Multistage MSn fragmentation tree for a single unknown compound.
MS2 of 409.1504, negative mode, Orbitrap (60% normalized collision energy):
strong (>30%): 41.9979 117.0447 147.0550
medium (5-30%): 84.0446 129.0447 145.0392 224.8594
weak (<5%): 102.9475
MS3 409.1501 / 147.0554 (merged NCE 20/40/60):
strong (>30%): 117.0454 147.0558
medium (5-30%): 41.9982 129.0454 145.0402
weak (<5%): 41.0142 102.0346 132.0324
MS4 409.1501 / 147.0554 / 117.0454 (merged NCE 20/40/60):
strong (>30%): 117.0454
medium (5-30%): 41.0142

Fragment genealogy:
C21H21N4O5-, minus C13H14N2O4 gives C8H7N2O-, minus CH2O gives C7H5N2-
Adduct	[M-H]-
Formula	C21H22N4O5
Smiles	C(CCNC(=O)N1CC(=O)Nc2ccccc21)C(=O)NCc1ccc2c(c1)OCO2
